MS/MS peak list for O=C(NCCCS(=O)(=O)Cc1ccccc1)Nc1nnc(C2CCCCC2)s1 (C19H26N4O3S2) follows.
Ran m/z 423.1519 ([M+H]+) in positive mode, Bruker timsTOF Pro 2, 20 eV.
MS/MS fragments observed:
{184.0911 | 8 / 210.0704 | 8 / 214.0904 | 100 / 216.0879 | 6 / 423.1522 | 28}
CCS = 202.6
